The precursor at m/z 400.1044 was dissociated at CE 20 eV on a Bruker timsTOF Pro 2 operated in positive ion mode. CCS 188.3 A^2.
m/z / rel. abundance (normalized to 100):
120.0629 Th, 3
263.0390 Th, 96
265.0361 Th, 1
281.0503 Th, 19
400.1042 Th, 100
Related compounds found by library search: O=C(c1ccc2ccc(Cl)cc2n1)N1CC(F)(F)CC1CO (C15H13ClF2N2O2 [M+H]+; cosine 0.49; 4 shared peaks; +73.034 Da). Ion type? [M+H]+. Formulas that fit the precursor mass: C12H22ClN5O6S (-2.0 ppm), C18H17ClF3N3O2 (+2.5 ppm), C11H19F6N5S2 (-3.7 ppm), C10H21ClF3N5O4S (+4.1 ppm), C9H16F6N7O2P (-9.0 ppm); 176 CHNOPSFCl formulas within 10 ppm. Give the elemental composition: C18H17ClF3N3O2. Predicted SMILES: O=C(c1nn(-c2cc(Cl)ccc2F)c2c1CCC2)N1CC(O)CC(F)(F)C1.
